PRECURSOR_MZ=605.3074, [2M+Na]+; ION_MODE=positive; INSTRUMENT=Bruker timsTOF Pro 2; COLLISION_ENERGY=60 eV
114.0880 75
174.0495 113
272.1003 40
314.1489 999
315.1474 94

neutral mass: 291.1583
formula: C15H21N3O3
groups: amide, lactam, pyridine
smiles: CC(C)Oc1ccc(C(=O)N2CCCNC(=O)C2C)nc1
